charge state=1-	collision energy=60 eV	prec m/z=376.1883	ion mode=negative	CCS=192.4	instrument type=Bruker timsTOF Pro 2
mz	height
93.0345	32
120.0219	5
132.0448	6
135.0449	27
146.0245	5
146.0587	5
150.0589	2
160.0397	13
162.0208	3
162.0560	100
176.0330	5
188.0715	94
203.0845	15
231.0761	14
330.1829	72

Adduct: [M+HCOO]-
Formula: C18H25N3O3
Smiles: O=C(N1CCC(C)CC1)N1CCN(C(=O)c2cccc(O)c2)CC1
